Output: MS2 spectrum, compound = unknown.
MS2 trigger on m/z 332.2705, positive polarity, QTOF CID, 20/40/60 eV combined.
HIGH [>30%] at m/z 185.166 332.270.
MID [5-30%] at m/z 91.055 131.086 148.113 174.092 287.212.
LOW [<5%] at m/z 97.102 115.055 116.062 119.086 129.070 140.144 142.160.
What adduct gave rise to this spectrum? [M+H]+
Proposed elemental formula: C20H33N3O
Identify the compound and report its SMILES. CN(C)CCC(NC(=O)N1CCc2ccccc2CC1)C(C)(C)C
